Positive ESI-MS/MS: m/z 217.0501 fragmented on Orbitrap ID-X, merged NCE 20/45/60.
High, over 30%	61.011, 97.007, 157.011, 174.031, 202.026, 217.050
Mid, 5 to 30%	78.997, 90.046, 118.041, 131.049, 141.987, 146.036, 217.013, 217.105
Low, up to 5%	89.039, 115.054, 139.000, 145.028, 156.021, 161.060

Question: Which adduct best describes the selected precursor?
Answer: [M+H]+
Question: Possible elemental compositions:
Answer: C5H14ClN2O3P (-1.1 ppm), C12H8O4 (+2.6 ppm), C9H9FO5 (-2.7 ppm), C13H4N4 (-3.6 ppm), C10H10F2OS (+3.6 ppm); 7 CHNOPSFCl formulas within 5 ppm
Question: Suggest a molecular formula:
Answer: C12H8O4
Question: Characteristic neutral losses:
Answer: CH3 (a methyl radical) to 202.026
Question: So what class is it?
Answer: Phenylpropanoids and polyketides > Coumarins and derivatives > Furanocoumarins
Question: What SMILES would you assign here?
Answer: COc1c2ccoc2cc2oc(=O)ccc12
Question: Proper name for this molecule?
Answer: Bergapten
